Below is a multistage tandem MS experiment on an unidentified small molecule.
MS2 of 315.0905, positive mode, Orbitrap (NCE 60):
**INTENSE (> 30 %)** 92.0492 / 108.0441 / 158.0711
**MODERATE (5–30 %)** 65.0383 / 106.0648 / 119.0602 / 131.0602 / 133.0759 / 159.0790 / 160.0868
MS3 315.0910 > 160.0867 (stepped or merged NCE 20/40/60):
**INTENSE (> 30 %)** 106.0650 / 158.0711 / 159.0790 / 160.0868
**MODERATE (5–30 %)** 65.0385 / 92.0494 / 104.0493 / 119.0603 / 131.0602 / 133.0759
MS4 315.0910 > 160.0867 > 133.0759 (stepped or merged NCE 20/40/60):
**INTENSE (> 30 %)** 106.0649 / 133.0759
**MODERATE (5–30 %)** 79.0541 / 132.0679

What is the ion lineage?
C15H15N4O2S+ -(C6H5NO2S)-> C9H10N3+ -(CHN)-> C8H9N2+
Adduct: [M+H]+
Formula: C15H14N4O2S
Class: Azoles / Pyrazoles
Smiles: c1(-n2nccc2NS(=O)(=O)c2ccc(N)cc2)ccccc1
Name: sulfaphenazole
